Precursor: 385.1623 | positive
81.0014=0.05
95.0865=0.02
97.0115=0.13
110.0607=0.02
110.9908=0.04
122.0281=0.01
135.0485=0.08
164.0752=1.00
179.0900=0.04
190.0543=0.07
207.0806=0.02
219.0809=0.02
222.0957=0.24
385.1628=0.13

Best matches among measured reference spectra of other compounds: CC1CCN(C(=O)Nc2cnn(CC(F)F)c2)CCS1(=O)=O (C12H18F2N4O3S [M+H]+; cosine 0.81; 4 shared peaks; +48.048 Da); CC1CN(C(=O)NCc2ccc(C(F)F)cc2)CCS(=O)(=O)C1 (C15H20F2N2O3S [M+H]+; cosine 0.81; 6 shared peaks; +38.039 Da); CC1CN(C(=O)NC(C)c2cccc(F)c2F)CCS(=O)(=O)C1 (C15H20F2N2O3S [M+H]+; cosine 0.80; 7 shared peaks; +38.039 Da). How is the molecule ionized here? [M+H]+. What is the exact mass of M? 384.1541. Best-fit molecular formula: C18H28N2O3S2. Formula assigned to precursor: C18H29N2O3S2+. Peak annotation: 222.0957 C12H16NOS+; 190.0543 C7H12NO3S+; 179.0900 C11H15S+; 164.0752 C6H14NO2S+; 135.0485 C5H11O2S+; 97.0115 C5H5S+; 81.0014 CH5O2S+. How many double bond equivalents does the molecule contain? 6. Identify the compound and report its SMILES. CC1CN(C(=O)NCC2(c3cccs3)CCCCC2)CCS(=O)(=O)C1. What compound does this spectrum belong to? 6-methyl-1,1-dioxo-N-{[1-(thiophen-2-yl)cyclohexyl]methyl}-1lambda6,4-thiazepane-4-carboxamide. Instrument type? Bruker timsTOF Pro 2. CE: 20/40/60 eV combined. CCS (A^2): 184.4.
